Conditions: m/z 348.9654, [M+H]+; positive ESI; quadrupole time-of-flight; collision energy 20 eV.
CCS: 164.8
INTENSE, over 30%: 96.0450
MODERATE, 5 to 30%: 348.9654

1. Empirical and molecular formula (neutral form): C11H10BrFN2O3S
2. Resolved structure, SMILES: Cc1cnc(CNS(=O)(=O)c2ccc(Br)cc2F)o1
